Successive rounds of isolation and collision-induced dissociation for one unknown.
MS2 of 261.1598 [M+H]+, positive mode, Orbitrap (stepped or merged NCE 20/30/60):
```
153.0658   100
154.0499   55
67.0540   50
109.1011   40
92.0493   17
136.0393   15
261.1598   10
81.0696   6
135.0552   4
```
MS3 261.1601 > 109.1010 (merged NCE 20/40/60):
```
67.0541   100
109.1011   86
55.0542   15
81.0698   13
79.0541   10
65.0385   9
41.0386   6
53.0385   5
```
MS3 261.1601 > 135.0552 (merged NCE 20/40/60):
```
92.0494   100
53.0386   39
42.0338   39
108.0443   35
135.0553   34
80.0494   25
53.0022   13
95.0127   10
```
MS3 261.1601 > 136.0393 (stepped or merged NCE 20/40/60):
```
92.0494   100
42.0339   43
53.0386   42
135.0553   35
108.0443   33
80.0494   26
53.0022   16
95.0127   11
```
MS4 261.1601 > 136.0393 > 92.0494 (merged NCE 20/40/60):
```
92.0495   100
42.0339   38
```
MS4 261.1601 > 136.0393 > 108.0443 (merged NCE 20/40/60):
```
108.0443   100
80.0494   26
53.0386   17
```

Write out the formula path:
C15H21N2O2+ -(C7H8N2O2)-> C8H13+
C15H21N2O2+ -(C8H14O)-> C7H7N2O+
C15H21N2O2+ -(C8H15N)-> C7H6NO2+ -(CO2)-> C6H6N+
C15H21N2O2+ -(C8H15N)-> C7H6NO2+ -(CO)-> C6H6NO+
{"formula": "C15H20N2O2", "smiles": "Cn1ccc(=O)c(C(=O)NC2CCCC3(CC3)C2)c1"}
